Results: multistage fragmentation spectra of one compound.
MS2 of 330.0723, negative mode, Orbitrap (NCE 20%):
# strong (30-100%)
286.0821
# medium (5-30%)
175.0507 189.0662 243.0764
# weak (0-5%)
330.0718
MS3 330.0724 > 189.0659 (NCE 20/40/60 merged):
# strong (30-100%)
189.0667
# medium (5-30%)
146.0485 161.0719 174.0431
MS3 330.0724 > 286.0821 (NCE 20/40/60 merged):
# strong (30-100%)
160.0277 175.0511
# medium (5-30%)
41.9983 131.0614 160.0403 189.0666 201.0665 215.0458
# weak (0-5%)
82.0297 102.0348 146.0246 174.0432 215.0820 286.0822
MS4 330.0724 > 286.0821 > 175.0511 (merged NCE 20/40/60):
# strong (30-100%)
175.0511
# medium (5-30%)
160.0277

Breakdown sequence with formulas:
C15H12N3O6- -(C5H3NO4)-> C10H9N2O2-
C15H12N3O6- -(CO2)-> C14H12N3O4- -(C5H5NO2)-> C9H7N2O2-
1. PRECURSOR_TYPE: [M-H]-
2. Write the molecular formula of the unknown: C15H13N3O6
3. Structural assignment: O=C(O)CNc1cccc2c1C(=O)N(C1CCC(=O)NC1=O)C2=O
4. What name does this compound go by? Thalidomide-NH-CH2-COOH
